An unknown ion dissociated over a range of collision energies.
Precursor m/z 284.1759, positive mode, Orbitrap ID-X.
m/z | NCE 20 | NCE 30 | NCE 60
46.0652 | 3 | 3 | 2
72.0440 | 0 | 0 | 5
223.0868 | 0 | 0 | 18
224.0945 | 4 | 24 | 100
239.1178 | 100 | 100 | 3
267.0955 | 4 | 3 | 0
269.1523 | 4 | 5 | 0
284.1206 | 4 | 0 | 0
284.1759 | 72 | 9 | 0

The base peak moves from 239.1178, C15H15N2O+, at the lowest energy to 224.0945, C14H12N2O+, at the highest.
Adduct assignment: [M+H]+. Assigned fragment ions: 239.1178 C15H15N2O+; 224.0945 C14H12N2O+; 223.0868 C14H11N2O+. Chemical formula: C17H21N3O. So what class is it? Benzene and substituted derivatives / Biphenyls and derivatives. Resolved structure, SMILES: CN(C)C(=O)Nc1cccc(-c2ccc(N(C)C)cc2)c1. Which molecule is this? Atglistatin.
